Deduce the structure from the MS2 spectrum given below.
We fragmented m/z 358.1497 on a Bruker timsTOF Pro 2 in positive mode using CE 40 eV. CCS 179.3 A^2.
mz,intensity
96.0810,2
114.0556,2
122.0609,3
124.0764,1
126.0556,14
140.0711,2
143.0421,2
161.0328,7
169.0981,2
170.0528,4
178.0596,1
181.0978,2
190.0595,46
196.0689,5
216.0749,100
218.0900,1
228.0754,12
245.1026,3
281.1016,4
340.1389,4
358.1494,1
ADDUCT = [M+H]+
FORMULA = C15H18F3N5O2
SMILES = CNC(=O)C1CC(=O)N(C2CN(c3nc(C)cc(C(F)(F)F)n3)C2)C1
